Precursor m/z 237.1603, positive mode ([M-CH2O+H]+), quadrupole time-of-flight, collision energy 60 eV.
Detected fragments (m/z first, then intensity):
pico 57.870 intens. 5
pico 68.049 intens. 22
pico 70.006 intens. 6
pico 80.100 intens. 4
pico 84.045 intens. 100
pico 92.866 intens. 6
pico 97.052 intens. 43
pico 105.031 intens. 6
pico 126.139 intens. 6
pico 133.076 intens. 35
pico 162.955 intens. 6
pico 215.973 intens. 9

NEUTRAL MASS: 266.1630
FRAGMENTS: 133.076 C8H9N2+, 97.052 C5H7NO+, 84.045 C4H6NO+, 70.006 C3H2O2+, 68.049 C4H6N+
FORMULA: C14H22N2O3
RDBE: 5
SMILES: CNC(=O)CC1(O)CCCN(C(=O)C2CC=CC2)C1
